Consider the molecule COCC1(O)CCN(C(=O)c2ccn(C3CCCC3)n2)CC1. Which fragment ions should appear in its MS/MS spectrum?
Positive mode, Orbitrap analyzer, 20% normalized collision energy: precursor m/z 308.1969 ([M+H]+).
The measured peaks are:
mz:96.080; abundance:0.08,
mz:128.107; abundance:0.09,
mz:163.087; abundance:0.15,
mz:181.097; abundance:0.34,
mz:192.113; abundance:0.14,
mz:258.160; abundance:0.22,
mz:290.187; abundance:0.65,
mz:308.197; abundance:1.00
